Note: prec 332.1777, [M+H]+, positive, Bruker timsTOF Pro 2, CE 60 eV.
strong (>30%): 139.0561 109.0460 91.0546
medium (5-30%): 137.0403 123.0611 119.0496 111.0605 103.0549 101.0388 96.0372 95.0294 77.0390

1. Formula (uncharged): C18H22FN3O2
2. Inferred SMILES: Cc1nnc(C23CCCC2CN(Cc2cc(CO)ccc2F)C3)o1
